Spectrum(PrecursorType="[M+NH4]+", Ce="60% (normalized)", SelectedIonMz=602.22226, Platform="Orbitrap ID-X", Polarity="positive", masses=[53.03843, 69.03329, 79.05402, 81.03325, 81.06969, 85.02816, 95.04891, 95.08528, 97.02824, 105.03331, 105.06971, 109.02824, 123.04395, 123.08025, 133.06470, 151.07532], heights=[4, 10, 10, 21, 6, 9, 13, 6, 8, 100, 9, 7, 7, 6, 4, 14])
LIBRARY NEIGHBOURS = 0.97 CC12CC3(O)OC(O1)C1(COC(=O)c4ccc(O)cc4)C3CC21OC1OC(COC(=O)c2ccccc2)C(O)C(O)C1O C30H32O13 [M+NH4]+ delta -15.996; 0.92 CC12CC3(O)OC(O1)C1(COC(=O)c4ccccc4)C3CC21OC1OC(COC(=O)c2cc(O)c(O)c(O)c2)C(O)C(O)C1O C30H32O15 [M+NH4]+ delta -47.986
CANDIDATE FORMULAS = C24H33FN6O6S2 (-0.5 ppm), C30H32O12 (-1.6 ppm), C22H34ClFN4O11 (-2.1 ppm), C42H29ClO (-3.9 ppm), C35H28F4N2S (-4.3 ppm); 365 CHNOPSFCl formulas within 5 ppm
FORMULA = C30H32O12
FRAGMENTS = 151.07532 C9H11O2+; 105.03331 C7H5O+; 95.04891 C6H7O+; 81.03325 C5H5O+; 79.05402 C6H7+
DIAGNOSTIC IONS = 105.03331 = benzoyl
RDBE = 15
CLASS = Terpene glycosides
SMILES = CC12CC3(O)OC(O1)C1(COC(=O)c4ccccc4)C3CC21OC1OC(COC(=O)c2ccccc2)C(O)C(O)C1O
NAME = Benzoylpaeoniflorin
REPORTED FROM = Paeonia lactiflora, Paeonia emodi and others
